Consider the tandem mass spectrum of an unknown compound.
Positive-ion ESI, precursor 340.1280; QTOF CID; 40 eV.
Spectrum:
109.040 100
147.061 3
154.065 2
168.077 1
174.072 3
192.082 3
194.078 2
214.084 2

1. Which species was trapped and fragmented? [M+H]+
2. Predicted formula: C16H16F3N3O2
3. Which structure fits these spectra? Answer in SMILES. C(F)(F)(F)c1ccccc1C1CC(O)CN1C(=O)c1cc(C)n[nH]1
4. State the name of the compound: 1-(3-methyl-1H-pyrazole-5-carbonyl)-5-[2-(trifluoromethyl)phenyl]pyrrolidin-3-ol
